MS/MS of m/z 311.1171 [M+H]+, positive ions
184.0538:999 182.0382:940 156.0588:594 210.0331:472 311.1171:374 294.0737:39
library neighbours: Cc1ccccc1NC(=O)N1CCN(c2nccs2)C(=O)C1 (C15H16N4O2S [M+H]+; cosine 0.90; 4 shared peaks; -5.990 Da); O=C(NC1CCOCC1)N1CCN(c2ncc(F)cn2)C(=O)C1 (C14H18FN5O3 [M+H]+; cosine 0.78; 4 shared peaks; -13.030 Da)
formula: C13H18N4O3S
fragments: 184.0538 C7H10N3OS+; 182.0382 C7H8N3OS+; 156.0588 C6H10N3S+
smiles: O=C(NC1CCOCC1)N1CCN(c2nccs2)C(=O)C1
instrument: Orbitrap ID-X
collision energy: NCE 20
